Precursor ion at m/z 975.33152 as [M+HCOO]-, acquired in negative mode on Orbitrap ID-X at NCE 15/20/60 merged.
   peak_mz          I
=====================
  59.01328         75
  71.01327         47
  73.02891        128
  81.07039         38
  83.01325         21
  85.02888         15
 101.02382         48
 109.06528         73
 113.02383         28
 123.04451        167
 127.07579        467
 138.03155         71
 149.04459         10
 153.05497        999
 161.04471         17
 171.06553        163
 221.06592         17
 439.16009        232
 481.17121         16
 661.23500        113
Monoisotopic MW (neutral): 930.3369
Looking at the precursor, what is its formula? C43H59O25-
Base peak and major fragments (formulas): 171.06553 C8H11O4-; 138.03155 C7H6O3-; 101.02382 C4H5O3-; 73.02891 C3H5O2-; 59.01328 C2H3O2-
m/z 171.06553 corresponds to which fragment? C8H11O4-
From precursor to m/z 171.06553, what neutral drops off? C35H48O21
List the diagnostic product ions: 113.02383 = hexuronic-acid or hexose ring fragment; 59.01328 = acetate or sugar cross-ring ion
Anyone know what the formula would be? C42H58O23
Ring/double-bond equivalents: 14
Compound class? Organic oxygen compounds > Organooxygen compounds
Which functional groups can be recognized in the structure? ester; alcohol; glycoside; benzene ring
Can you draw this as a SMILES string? O=C(CC(CC(C)C)(OC1OC(COC(C)=O)C(O)C(O)C1O)C(=O)OCc1ccc(OC2OC(CO)C(O)C(O)C2O)cc1)OCc1ccc(OC2OC(CO)C(O)C(O)C2O)cc1
Identified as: Gymnoside III
